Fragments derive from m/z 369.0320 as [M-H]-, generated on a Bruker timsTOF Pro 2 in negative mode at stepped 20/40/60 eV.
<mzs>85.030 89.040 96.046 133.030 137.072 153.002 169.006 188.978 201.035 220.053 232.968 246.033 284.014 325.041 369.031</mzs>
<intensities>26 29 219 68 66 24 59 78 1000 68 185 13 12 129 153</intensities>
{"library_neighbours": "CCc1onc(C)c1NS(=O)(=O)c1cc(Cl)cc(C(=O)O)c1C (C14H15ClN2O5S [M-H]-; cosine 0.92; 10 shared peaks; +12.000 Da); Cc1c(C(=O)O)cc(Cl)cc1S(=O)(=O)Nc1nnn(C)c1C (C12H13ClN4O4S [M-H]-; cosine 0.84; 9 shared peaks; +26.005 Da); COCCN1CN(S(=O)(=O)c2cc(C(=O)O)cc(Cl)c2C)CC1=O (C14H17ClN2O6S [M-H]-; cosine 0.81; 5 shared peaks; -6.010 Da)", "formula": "C15H15ClN2O5S", "fragments": "325.041 C14H14ClN2O3S-; 232.968 C8H6ClO4S-; 96.046 C5H6NO-", "smiles": "Cc1noc(C2CC2)c1NS(=O)(=O)c1cc(Cl)cc(C(=O)O)c1C"}
